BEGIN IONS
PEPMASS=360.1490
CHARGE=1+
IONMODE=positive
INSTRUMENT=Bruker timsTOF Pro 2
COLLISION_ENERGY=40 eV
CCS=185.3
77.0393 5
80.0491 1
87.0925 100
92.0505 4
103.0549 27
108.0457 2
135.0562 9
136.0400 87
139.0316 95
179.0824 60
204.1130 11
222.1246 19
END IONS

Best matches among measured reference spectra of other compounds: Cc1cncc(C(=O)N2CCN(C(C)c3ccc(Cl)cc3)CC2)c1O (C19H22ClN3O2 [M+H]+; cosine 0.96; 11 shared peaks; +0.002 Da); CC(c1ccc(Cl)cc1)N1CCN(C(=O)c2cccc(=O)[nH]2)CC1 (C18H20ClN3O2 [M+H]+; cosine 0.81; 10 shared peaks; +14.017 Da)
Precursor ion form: [M+K]+
Identify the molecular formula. C17H24FN3O2
What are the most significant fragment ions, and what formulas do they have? 179.0824 C9H11N2O2+, 136.0400 C7H6NO2+, 87.0925 C4H11N2+
Functional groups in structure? amide; urea; benzene ring; pyrrolidine; aryl fluoride
Deduced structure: CCC(=O)N1CCC(NC(=O)NCCCc2cccc(F)c2)C1
